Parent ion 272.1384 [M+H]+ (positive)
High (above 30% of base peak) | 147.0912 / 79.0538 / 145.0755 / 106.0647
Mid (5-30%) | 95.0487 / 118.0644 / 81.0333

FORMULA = C15H17N3O2
RDBE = 9
SMILES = Cc1ncc2c(n1)CCCC2NC(=O)Cc1ccco1
INSTRUMENT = Orbitrap ID-X
COLLISION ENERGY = NCE 60
